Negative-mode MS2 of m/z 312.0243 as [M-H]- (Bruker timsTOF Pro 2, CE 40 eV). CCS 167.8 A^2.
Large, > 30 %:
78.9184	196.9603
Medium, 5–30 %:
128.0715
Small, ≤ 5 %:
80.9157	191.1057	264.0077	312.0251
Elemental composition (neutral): C13H16BrNO3. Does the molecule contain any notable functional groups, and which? carboxylic acid; tertiary amine; benzene ring; morpholine; aryl bromide. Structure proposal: CC(C(=O)O)N1CCOC(c2ccc(Br)cc2)C1.
